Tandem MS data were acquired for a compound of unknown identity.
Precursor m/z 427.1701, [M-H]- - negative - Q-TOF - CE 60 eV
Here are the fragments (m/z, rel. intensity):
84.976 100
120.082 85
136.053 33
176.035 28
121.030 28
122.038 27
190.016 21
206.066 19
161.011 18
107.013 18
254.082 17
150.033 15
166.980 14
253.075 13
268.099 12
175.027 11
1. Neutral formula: C23H28N2O4S
2. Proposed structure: O=C(c1ccc(OC(C)C)c(OC)c1)N1CSCC1C(=O)Nc1ccc(C)c(C)c1
